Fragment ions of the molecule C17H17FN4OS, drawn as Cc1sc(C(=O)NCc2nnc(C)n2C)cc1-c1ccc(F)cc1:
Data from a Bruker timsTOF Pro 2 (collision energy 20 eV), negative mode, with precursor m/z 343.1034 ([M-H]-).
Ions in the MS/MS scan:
major	191.034 [C11H8FS-] 343.104 [C17H16FN4OS-]
moderate	151.062 [C6H7N4O-]
